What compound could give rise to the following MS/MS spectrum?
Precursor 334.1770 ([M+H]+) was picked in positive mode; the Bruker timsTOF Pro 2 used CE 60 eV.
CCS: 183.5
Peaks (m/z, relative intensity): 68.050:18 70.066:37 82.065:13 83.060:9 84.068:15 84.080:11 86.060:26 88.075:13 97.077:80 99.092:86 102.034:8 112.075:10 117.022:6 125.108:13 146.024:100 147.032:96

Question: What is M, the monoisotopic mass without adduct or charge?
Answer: 333.1689
Question: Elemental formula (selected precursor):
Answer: C17H24N3O4+
Question: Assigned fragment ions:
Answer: 147.032 C8H5NO2+, 146.024 C8H4NO2+, 99.092 C5H11N2+
Question: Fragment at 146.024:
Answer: C8H4NO2+
Question: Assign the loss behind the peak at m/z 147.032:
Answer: C9H19N2O2
Question: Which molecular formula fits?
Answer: C17H23N3O4
Question: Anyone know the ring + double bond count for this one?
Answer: 8
Question: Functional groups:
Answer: amide, alcohol, methoxy, tertiary amine, nitrile, benzene ring, piperazine
Question: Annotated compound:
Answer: 4-{2-[4-(2-hydroxypropyl)piperazin-1-yl]-2-oxoethoxy}-3-methoxybenzonitrile
Question: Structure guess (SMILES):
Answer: COc1cc(C#N)ccc1OCC(=O)N1CCN(CC(C)O)CC1
